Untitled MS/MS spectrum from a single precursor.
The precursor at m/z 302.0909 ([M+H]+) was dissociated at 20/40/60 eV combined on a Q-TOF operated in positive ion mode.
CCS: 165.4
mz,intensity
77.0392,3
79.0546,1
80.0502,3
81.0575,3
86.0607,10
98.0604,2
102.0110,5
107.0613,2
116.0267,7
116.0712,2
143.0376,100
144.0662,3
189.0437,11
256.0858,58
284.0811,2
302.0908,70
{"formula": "C12H16ClN3O4", "smiles": "Cc1nn(CC(=O)N2CCOCC2C(=O)O)c(C)c1Cl"}
